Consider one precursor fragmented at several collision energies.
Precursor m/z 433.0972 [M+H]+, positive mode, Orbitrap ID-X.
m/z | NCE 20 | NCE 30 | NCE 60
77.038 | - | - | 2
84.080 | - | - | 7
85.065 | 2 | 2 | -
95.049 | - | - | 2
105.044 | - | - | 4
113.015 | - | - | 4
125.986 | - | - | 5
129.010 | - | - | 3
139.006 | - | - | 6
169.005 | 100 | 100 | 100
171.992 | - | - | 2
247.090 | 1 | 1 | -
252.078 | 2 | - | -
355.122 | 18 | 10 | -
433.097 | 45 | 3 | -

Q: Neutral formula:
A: C21H21ClN2O4S
Q: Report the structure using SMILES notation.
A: COc1ccc(Cl)cc1C(=O)N(CC1CCCO1)c1nc2c(OC)cccc2s1
